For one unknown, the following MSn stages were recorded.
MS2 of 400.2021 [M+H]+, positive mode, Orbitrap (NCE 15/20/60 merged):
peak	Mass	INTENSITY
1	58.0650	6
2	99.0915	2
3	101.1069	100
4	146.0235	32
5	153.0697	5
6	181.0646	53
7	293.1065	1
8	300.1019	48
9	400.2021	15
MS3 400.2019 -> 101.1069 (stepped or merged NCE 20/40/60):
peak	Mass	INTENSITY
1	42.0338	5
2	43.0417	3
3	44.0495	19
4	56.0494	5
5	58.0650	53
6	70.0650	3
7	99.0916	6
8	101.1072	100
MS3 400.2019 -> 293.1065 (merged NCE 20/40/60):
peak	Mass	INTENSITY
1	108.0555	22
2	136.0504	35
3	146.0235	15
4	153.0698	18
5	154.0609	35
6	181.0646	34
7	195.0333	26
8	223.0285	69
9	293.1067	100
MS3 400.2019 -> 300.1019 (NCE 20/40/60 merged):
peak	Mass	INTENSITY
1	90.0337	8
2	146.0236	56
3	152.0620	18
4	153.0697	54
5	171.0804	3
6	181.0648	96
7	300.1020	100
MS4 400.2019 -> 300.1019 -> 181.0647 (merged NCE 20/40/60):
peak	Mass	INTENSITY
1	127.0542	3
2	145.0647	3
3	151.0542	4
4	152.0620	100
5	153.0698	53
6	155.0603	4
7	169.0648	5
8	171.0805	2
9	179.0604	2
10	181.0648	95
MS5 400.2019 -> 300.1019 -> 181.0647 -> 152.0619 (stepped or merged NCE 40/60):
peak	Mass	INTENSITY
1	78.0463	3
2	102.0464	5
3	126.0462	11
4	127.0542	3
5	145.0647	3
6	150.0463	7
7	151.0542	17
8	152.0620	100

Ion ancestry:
C25H26N3O2+ -(C20H13NO2)-> C5H13N2+
C25H26N3O2+ -(C4H13NO2)-> C21H13N2+
C25H26N3O2+ -(C5H12N2)-> C20H14NO2+ -(C7H5NO)-> C13H9O+ -(CHO)-> C12H8+
1. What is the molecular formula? C25H25N3O2
2. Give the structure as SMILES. CN1CCN(C(=O)c2ccccc2NC(=O)c2ccc(-c3ccccc3)cc2)CC1
